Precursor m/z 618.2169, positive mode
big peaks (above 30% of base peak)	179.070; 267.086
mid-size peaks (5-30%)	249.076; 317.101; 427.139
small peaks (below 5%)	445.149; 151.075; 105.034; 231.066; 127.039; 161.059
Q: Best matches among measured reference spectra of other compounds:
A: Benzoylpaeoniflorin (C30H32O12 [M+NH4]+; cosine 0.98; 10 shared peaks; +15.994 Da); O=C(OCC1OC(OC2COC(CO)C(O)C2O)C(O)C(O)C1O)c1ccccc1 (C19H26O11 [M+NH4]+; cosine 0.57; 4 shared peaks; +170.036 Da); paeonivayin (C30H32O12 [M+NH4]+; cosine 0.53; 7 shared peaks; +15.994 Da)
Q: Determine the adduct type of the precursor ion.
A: [M+NH4]+
Q: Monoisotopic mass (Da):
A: 600.1843
Q: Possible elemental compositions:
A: C18H36Cl2F2N8O6S (+1.2 ppm), C30H32O13 (-2.0 ppm), C22H40F3O9PS2 (+4.5 ppm), C16H33F4N10O4PS2 (+4.9 ppm); 421 CHNOPSFCl formulas within 5 ppm
Q: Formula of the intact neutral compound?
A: C30H32O13
Q: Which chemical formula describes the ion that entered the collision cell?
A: C30H36NO13+
Q: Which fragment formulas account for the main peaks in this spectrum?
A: 267.086 C13H15O6+; 249.076 C13H13O5+; 179.070 C10H11O3+
Q: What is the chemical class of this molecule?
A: Prenol lipids
Q: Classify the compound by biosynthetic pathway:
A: Terpenoids / Monoterpenoids
Q: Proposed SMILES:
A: CC12CC3(O)OC(O1)C1(COC(=O)c4ccc(O)cc4)C3CC21OC1OC(COC(=O)c2ccccc2)C(O)C(O)C1O
Q: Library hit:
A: Benzoyloxypaeoniflorin
Q: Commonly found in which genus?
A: Paeonia
Q: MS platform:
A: Orbitrap ID-X
Q: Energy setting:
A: NCE 15
